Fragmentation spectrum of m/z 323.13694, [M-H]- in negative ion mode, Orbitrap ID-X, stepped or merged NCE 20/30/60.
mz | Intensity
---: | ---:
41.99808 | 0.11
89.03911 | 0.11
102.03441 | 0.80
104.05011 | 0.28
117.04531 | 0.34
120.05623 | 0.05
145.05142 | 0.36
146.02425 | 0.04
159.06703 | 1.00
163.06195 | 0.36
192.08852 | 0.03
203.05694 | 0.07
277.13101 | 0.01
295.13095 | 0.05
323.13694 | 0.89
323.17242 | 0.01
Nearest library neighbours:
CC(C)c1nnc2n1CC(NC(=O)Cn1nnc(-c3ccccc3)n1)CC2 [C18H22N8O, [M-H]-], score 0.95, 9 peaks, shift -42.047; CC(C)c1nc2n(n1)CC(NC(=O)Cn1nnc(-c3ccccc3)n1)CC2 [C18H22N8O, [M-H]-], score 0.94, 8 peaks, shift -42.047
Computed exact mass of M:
324.1447
From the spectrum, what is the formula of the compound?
C15H16N8O
MS2 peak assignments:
163.06195 C7H7N4O-, 159.06703 C8H7N4-, 145.05142 C7H5N4-, 120.05623 C6H6N3-, 41.99808 CNO-
What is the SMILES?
C1(NC(=O)Cn2nnc(-c3ccccc3)n2)CCc2ncnn2C1
What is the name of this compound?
2-(5-phenyl-2H-1,2,3,4-tetrazol-2-yl)-N-{5H,6H,7H,8H-[1,2,4]triazolo[1,5-a]pyridin-6-yl}acetamide
